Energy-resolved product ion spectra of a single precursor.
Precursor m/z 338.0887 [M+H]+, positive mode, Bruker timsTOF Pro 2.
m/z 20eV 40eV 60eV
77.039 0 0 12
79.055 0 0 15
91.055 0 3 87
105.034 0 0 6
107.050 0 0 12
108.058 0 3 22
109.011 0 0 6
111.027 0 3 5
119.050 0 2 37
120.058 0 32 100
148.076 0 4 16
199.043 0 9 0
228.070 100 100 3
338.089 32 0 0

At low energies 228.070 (C10H14NO3S+) dominates the spectrum; 120.058 (C8H8O+) does so at high energies.
{"fragments": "228.070 C10H14NO3S+, 148.076 C9H10NO+, 120.058 C8H8O+, 119.050 C8H7O+, 108.058 C7H8O+, 107.050 C7H7O+, 91.055 C7H7+, 79.055 C6H7+", "formula": "C16H19NO3S2", "smiles": "CS(=O)(=O)c1cccc(OCCN2CCc3sccc3C2)c1"}
